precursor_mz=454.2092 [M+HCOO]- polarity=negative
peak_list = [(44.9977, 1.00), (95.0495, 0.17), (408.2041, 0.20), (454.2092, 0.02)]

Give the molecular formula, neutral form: C22H27N5O3
Give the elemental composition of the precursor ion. C23H28N5O5-
Identify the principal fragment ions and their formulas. 408.2041 C22H26N5O3-, 95.0495 C6H7O-
Predicted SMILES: c1ccc(CCC(C)NC(=O)C2CCCN(c3ccc(-c4nc(C)no4)cn3)C2)o1
MS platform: Orbitrap ID-X
Energy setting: merged NCE 15/20/60
